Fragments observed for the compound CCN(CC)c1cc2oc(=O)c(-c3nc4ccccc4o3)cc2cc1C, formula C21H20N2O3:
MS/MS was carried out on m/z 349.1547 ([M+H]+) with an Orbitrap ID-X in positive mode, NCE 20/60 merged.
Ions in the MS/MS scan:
(349.1549, 100)
(320.1164, 6)
(319.1080, 11)
(305.0926, 67)
(302.0817, 3)
(292.0848, 7)
(278.0817, 3)
(277.0998, 3)
(277.0735, 14)
(275.1184, 2)
(264.0897, 3)
(249.0785, 14)
(248.0706, 4)
(235.0868, 3)
(220.0759, 11)
